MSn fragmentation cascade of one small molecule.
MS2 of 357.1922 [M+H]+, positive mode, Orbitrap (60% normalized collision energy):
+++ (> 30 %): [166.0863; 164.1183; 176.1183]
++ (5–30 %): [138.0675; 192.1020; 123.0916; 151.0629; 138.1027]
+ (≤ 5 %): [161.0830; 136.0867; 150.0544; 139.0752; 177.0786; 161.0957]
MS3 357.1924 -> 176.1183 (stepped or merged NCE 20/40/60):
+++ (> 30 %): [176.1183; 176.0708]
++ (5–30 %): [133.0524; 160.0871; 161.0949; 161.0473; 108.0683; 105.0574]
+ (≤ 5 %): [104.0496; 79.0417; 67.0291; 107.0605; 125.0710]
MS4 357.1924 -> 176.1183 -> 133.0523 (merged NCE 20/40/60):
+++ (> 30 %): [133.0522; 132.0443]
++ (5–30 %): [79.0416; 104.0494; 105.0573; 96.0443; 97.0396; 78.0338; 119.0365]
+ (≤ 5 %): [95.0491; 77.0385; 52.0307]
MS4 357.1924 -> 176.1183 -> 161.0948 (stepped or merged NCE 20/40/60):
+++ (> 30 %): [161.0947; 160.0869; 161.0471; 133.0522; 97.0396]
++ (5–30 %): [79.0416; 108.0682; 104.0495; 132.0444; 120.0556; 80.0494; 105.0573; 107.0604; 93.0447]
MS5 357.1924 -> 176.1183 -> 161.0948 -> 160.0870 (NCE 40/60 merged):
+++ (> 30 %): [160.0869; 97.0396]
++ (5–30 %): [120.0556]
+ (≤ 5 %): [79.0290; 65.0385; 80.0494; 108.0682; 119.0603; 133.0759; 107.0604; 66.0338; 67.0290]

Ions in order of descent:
C19H25N4O3+ -(C9H11NO3)-> C10H14N3+ -(CH3)-> C9H11N3+ -(H)-> C9H10N3+
- Molecular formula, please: C19H24N4O3
- In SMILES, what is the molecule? COc1cc(OC)cc(N2CCC(N(C)c3nc(C)cc(C)n3)C2=O)c1
